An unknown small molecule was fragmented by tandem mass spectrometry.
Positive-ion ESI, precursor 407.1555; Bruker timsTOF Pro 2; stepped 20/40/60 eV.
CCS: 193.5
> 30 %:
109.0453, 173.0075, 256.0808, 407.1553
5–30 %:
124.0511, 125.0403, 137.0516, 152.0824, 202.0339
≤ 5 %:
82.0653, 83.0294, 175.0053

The [M+H]+ assignment implies a neutral mass of 407.1555 - 1.0073 = 406.1482 Da.
Of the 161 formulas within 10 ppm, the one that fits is C19H23FN4O3S (+1.8 ppm, RDBE 10).
Product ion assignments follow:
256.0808 C12H15FNO2S+, loss of C7H9N3O
202.0339 C8H9FNO2S+, loss of C11H15N3O
173.0075 C7H6FO2S+, loss of C12H18N4O
152.0824 C7H10N3O+, loss of C12H14FNO2S
109.0453 C7H6F+, loss of C12H18N4O3S; fluorobenzyl
82.0653 C5H8N+, loss of C14H16FN3O3S
Bond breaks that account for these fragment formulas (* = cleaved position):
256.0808 *C1CCCN(S(=O)(=O)c2ccc(C)cc2F)C1
173.0075 *S(=O)(=O)c1ccc(C)cc1F
152.0824 *n1ncc(N2CCC2)cc1=O
109.0453 *c1ccc(C)cc1F
Structure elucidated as Cc1ccc(S(=O)(=O)N2CCCC(n3ncc(N4CCC4)cc3=O)C2)c(F)c1; its formula is C19H23FN4O3S.
